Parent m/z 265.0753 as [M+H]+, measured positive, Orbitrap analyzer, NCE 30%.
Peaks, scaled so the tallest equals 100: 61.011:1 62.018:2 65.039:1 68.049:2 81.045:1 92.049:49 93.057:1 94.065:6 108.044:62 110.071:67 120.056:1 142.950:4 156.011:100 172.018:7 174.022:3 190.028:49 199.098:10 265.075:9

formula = C11H12N4O2S
smiles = Cc1ccnc(NS(=O)(=O)c2ccc(N)cc2)n1
name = sulfamerazine
